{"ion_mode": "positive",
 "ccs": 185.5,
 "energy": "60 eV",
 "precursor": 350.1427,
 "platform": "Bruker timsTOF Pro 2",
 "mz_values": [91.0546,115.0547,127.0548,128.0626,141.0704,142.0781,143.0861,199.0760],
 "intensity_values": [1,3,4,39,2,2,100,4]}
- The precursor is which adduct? [M+H]+
- From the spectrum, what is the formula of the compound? C18H23NO4S
- Enter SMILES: CCc1ccc(-c2ccc(C(=O)N(C)C(C)CS(C)(=O)=O)o2)cc1
